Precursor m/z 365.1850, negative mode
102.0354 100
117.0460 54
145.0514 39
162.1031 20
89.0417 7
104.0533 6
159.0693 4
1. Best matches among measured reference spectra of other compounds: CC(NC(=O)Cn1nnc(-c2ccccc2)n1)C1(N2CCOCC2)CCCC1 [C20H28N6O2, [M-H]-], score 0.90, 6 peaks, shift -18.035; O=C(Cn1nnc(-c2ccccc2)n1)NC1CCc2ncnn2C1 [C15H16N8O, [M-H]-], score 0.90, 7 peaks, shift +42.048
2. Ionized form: [M-H]-
3. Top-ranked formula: C18H22N8O
4. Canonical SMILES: n1nc2n(c1C(C)C)CC(NC(=O)Cn1nnc(-c3ccccc3)n1)CC2
5. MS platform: Bruker timsTOF Pro 2
6. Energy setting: 40 eV
7. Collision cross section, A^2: 196.0
